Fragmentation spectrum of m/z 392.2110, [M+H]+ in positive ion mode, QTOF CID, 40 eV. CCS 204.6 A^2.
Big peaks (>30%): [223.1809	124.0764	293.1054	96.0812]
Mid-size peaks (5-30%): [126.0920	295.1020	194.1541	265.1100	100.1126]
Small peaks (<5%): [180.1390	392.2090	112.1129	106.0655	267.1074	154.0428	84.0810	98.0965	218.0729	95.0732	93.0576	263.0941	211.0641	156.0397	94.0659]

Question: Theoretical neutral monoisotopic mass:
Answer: 391.2027
Question: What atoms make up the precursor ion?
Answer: C21H31ClN3O2+
Question: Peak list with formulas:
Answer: 293.1054 C15H18ClN2O2+, 265.1100 C14H18ClN2O+, 223.1809 C13H23N2O+, 194.1541 C12H20NO+, 126.0920 C7H12NO+, 124.0764 C7H10NO+, 100.1126 C6H14N+, 96.0812 C6H10N+
Question: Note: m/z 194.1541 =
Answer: C12H20NO+
Question: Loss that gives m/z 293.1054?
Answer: C6H13N
Question: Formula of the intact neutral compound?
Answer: C21H30ClN3O2
Question: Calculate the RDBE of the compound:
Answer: 8
Question: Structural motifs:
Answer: amide, tertiary amine, benzene ring, piperidine, aryl chloride
Question: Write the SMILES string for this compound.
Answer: Cc1ccc(NC(=O)CN2CCC(C(=O)N3CCCCCC3)CC2)cc1Cl
Question: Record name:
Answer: 2-[4-(azepane-1-carbonyl)piperidin-1-yl]-N-(3-chloro-4-methylphenyl)acetamide
